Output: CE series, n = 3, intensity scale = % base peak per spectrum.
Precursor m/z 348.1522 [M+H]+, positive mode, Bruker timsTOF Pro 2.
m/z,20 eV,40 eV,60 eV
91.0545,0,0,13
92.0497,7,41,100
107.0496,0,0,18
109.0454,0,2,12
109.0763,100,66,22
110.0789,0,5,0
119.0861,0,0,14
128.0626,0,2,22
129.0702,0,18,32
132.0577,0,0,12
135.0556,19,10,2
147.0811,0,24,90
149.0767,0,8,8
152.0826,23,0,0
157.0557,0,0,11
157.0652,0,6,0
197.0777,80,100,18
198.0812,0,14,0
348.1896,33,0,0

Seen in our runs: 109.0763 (C6H9N2+) tops the low-energy scan, 92.0497 (C6H6N+) tops the high-energy scan.
Major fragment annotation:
197.0777 C11H11F2O+, 135.0556 C7H7N2O+, 129.0702 C10H9+, 119.0861 C9H11+, 109.0763 C6H9N2+, 107.0496 C7H7O+, 92.0497 C6H6N+, 91.0545 C7H7+
Which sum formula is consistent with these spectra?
C18H19F2N3O2
Structure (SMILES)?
O=C(NCc1ccccn1)NC1CCCc2cc(OC(F)F)ccc21
